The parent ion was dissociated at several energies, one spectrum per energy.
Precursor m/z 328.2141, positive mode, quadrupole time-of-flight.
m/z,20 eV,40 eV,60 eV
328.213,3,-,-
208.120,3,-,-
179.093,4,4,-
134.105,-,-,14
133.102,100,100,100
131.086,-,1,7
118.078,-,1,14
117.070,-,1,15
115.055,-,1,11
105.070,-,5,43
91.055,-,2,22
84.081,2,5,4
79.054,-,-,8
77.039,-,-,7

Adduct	[M+H]+
Formula	C18H25N5O
Smiles	Cc1cc(C)c(CNC(=O)N2CCC(n3cncn3)CC2)c(C)c1
